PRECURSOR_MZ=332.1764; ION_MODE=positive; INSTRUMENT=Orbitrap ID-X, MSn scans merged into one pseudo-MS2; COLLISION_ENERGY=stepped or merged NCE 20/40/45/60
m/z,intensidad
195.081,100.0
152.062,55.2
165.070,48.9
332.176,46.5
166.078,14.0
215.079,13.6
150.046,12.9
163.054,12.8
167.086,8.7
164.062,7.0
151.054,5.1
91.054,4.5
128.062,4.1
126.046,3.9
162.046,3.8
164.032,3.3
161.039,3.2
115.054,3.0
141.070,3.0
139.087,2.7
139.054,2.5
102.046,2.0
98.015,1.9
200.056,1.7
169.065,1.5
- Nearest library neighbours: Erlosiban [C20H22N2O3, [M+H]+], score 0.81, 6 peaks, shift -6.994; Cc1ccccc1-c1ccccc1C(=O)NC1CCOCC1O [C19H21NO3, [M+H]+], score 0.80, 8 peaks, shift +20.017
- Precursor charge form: [M+H]+
- What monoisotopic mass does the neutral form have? 331.1685
- Formulas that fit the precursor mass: C8H20F3N9O2 (-0.2 ppm), C18H22FN3O2 (-1.5 ppm), C21H21N3O (+2.0 ppm), C19H26NO2P (-3.0 ppm), C11H27F2N5S2 (+4.6 ppm); 18 CHNOPSFCl formulas within 5 ppm
- State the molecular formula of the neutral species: C21H21N3O
- Index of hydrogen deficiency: 13
- SMILES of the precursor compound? Cn1nc2c(c1NC(=O)c1ccc(Cc3ccccc3)cc1)CCC2
